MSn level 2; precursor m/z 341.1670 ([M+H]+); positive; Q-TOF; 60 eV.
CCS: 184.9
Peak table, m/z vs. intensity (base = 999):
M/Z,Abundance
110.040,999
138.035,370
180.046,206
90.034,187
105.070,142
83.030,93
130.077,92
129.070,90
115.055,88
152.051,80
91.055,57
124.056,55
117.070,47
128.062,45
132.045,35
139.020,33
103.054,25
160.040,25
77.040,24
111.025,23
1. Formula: C20H21FN2O2
2. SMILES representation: C1CC(c2ccccc2C)CN1C(=O)c1ccc(F)c(NC(C)=O)c1
